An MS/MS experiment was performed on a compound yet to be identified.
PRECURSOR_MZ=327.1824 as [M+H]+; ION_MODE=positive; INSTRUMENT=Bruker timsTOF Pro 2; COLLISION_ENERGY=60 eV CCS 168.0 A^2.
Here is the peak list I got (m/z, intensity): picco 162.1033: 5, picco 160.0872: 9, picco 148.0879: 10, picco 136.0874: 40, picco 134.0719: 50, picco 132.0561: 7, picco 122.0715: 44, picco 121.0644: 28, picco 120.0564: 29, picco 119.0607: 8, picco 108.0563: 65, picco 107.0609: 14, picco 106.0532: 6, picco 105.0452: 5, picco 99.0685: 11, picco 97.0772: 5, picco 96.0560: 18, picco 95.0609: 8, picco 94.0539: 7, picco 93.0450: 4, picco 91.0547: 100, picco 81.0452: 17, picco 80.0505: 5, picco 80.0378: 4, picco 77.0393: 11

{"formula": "C18H22N4O2", "smiles": "Cc1cccc(OCC(=O)N2CCCN(c3cccnn3)CC2)c1"}
